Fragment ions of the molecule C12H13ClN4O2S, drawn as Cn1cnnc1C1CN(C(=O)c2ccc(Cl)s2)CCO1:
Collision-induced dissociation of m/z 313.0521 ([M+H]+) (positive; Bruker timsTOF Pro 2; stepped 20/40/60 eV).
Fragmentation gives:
strong (> 30 %): 144.9515,313.0527 | medium (5–30 %): 72.9840,116.9563,195.0884,230.0040 | weak (≤ 5 %): 84.0557,126.0665
CCS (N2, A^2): 165.1
